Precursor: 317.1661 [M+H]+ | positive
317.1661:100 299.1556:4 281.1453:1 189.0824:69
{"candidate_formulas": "C18H21FN2O2 (+0.4 ppm), C10H23ClF2N6O (-0.5 ppm), C19H25O2P (-1.2 ppm), C15H25ClF4 (+2.3 ppm); 17 CHNOPSFCl formulas within 5 ppm", "formula": "C18H21FN2O2", "precursor_ion": "C18H22FN2O2+", "class": "Organoheterocyclic compounds > Isoindoles and derivatives > Isoindoles", "groups": "alcohol, benzene ring, imidazole, aryl fluoride", "smiles": "OC1CCC(C(O)CC2c3c(F)cccc3-c3cncn32)CC1", "instrument": "Orbitrap ID-X", "collision_energy": "20% (normalized)"}
